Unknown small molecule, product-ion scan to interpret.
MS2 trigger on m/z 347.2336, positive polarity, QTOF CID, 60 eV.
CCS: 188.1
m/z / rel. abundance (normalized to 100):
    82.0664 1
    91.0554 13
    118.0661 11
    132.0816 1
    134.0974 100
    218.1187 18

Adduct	[M+H]+
Neutral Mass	346.2256
Fragments	218.1187 C13H16NO2+; 134.0974 C9H12N+; 118.0661 C8H8N+; 91.0554 C7H7+
Diagnostic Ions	91.0554 = benzyl/tropylium
Formula	C20H30N2O3
Rdbe	7
Smiles	CN(C)C(C(=O)N1CCC(C(=O)OC(C)(C)C)CC1)c1ccccc1
